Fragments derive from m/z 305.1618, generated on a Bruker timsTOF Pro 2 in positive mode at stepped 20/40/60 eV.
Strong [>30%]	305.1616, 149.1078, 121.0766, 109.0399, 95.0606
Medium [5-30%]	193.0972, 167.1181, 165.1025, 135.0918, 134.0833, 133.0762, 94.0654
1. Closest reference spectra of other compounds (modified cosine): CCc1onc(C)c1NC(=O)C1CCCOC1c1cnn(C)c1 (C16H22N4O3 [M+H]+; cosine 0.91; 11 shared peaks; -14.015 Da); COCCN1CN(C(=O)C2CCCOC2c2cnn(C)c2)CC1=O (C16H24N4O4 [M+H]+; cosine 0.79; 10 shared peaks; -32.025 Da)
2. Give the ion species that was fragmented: [M+H]+
3. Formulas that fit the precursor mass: C13H25N2O4P (-2.2 ppm), C15H20N4O3 (+3.2 ppm), C13H17FN8 (-4.9 ppm), C11H24F3N2O2P (+5.8 ppm), C10H20F4N4O2 (+7.5 ppm); 22 CHNOPSFCl formulas within 10 ppm
4. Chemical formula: C15H20N4O3
5. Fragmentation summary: 149.1078 C9H13N2+, 109.0399 C5H5N2O+, 95.0606 C5H7N2+
6. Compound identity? (2R,3R)-N-(3,5-dimethyl-1,2-oxazol-4-yl)-2-(1-methyl-1H-pyrazol-4-yl)oxane-3-carboxamide
7. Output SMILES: n1cc(C2OCCCC2C(=O)Nc2c(C)noc2C)cn1C
